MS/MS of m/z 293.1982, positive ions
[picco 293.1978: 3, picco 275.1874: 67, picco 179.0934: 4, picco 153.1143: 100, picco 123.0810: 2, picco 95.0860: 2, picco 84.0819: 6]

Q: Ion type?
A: [M+H]+
Q: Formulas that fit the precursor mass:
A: C13H29N2O3P (-2.2 ppm), C15H24N4O2 (+3.4 ppm), C10H25ClN8 (+6.3 ppm), C8H21FN10O (+8.7 ppm); 11 CHNOPSFCl formulas within 10 ppm
Q: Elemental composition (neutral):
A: C15H24N4O2
Q: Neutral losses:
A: H2O (water) to 275.1874
Q: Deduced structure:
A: O=C(CC1(O)CCCCC1)N1CCCCC1c1nc[nH]n1
Q: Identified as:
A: 2-(1-hydroxycyclohexyl)-1-[2-(1H-1,2,4-triazol-3-yl)piperidin-1-yl]ethan-1-one
Q: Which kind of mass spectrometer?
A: Bruker timsTOF Pro 2
Q: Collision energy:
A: 20 eV
Q: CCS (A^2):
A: 168.1
